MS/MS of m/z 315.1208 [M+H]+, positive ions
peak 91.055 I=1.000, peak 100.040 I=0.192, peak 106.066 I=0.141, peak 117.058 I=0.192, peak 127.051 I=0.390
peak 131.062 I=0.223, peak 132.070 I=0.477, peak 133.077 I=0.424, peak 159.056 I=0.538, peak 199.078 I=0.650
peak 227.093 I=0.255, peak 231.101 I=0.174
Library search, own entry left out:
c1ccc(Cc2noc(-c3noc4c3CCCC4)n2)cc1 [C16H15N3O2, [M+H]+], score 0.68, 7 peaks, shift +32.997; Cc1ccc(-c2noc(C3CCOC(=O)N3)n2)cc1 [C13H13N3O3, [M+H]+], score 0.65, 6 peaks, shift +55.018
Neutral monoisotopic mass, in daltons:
314.1127
Chemical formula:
C14H14N6O3
Precursor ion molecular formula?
C14H15N6O3+
MS2 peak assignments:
159.056 C9H7N2O+, 133.077 C8H9N2+, 132.070 C8H8N2+, 131.062 C8H7N2+, 91.055 C7H7+
Best-matching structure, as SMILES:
o1nc(Cc2ccccc2)nc1Cn1nnc(CC(=O)OC)n1
Which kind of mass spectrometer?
Bruker timsTOF Pro 2
Collision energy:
20/40/60 eV combined
CCS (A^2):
172.1
